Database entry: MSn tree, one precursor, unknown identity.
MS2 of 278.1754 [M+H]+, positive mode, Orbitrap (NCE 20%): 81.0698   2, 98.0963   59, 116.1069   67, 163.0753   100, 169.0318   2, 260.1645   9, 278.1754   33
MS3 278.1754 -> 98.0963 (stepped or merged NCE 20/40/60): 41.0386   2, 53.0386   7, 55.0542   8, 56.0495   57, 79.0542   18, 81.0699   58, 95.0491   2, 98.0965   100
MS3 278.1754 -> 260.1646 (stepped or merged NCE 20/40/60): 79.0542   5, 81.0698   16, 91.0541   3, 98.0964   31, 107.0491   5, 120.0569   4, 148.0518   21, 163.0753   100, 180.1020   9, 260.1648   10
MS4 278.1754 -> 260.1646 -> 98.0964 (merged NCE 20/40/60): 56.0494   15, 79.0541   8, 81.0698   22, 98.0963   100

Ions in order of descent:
C16H24NO3+ -(C10H12O3)-> C6H12N+
C16H24NO3+ -(H2O)-> C16H22NO2+ -(C10H10O2)-> C6H12N+
{"formula": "C16H23NO3", "smiles": "CC(C)c1ccc(C(=O)NC2CCCCC2O)c(O)c1"}
